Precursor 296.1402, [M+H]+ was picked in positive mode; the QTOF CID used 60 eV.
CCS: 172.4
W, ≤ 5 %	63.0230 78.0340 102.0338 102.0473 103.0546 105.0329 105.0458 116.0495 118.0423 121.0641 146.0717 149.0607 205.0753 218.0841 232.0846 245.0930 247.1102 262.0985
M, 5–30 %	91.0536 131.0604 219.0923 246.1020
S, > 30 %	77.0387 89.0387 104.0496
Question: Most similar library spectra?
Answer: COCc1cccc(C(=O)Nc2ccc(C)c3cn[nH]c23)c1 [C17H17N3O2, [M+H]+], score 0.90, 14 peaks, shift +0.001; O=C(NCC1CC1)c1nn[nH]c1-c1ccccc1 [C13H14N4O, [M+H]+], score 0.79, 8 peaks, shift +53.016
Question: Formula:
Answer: C17H17N3O2
Question: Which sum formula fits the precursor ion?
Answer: C17H18N3O2+
Question: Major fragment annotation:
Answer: 247.1102 C16H13N3+, 246.1020 C16H12N3+, 149.0607 C9H9O2+, 131.0604 C8H7N2+, 104.0496 C7H6N+, 91.0536 C7H7+, 89.0387 C7H5+, 77.0387 C6H5+
Question: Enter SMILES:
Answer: COCc1ccc(C(=O)Nc2ccc(C)c3cn[nH]c23)cc1
